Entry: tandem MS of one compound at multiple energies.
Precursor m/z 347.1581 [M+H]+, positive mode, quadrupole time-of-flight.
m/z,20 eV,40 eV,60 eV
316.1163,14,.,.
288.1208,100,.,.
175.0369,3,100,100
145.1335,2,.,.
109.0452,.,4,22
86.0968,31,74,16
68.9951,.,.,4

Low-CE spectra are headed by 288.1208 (C14H17F3NO2+); high-CE spectra are headed by 175.0369 (C8H6F3O+).
Fragments: 316.1163 C15H17F3NO3+; 288.1208 C14H17F3NO2+; 175.0369 C8H6F3O+; 86.0968 C5H12N+
Formula: C16H21F3N2O3
Smiles: c1cc(OC(F)(F)F)ccc1CC(=O)NC(CC(C)C)C(=O)NC
